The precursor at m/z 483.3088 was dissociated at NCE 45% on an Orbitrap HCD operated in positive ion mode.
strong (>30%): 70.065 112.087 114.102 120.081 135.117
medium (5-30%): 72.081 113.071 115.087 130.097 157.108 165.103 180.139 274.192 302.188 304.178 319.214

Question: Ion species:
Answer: [M+H]+
Question: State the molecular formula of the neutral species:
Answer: C26H38N6O3
Question: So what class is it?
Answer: Organic acids and derivatives > Carboxylic acids and derivatives > Amino acids, peptides, and analogues
Question: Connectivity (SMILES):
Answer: NC(=O)C(Cc1ccccc1)NC(=O)C(CCCN=C(N)N)NC(=O)C12CC3CC(CC(C3)C1)C2
